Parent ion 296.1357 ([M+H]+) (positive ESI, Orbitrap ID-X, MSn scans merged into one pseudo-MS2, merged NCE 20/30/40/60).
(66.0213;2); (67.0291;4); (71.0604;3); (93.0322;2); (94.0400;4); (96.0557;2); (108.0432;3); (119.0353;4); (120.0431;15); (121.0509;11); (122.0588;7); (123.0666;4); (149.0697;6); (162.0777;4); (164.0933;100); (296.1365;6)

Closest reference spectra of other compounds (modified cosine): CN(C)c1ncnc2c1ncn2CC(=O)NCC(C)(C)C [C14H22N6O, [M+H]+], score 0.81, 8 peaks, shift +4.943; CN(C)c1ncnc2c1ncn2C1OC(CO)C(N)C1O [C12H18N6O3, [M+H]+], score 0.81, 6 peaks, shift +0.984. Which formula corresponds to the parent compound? C12H17N5O4. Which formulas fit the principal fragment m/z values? 164.0933 C7H10N5+; 162.0777 C7H8N5+; 149.0697 C6H7N5+; 122.0588 C5H6N4+; 121.0509 C5H5N4+; 120.0431 C5H4N4+; 119.0353 C5H3N4+. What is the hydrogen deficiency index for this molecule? 7. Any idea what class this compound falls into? Purine nucleosides. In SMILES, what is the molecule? CN(C)c1ncnc2c1ncn2C1OC(CO)C(O)C1O. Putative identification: N6,N6-Dimethyladenosine.
